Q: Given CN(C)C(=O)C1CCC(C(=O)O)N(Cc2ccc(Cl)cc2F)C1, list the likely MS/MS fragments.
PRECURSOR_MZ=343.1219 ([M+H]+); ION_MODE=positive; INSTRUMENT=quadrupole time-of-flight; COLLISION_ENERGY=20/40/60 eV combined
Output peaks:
> 82.065 2
> 107.029 6
> 108.038 4
> 143.006 100
> 155.118 2
> 198.049 3
> 224.063 2
> 252.059 3
> 270.069 4
> 297.117 22
> 343.123 47
Ion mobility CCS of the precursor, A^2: 175.2
